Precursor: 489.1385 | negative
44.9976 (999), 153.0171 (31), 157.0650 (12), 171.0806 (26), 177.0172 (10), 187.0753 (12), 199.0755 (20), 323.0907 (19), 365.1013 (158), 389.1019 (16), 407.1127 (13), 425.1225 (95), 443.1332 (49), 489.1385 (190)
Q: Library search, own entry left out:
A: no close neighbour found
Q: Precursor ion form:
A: [M+HCOO]-
Q: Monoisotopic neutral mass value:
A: 444.1407
Q: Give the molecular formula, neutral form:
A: C24H25FO5S
Q: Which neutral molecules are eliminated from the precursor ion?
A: CH2O2 (formic acid from the adduct) to 443.1332
Q: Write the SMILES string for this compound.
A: Cc1ccc(C2OC(CO)C(O)C(O)C2O)cc1Cc1ccc(-c2ccc(F)cc2)s1
Q: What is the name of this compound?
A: Canagliflozin
Q: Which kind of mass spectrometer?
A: Orbitrap ID-X
Q: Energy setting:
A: merged NCE 15/20/60
